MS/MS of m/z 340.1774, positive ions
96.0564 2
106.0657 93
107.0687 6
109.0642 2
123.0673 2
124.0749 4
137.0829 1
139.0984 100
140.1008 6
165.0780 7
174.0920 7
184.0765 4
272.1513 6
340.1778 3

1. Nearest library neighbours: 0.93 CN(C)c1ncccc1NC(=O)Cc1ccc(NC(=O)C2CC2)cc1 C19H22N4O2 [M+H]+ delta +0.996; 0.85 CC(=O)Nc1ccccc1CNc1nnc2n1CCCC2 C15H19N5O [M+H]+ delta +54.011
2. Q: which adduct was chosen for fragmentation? [M+H]+
3. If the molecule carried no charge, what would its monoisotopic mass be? 339.1695
4. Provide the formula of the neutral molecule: C18H21N5O2
5. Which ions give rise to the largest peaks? 272.1513 C14H18N5O+; 174.0920 C11H12NO+; 165.0780 C7H9N4O+; 139.0984 C6H11N4+; 106.0657 C7H8N+
6. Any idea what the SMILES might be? CN(C)c1ncncc1NC(=O)Cc1ccc(NC(=O)C2CC2)cc1
7. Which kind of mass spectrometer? Bruker timsTOF Pro 2
8. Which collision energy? 40 eV
9. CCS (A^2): 178.0
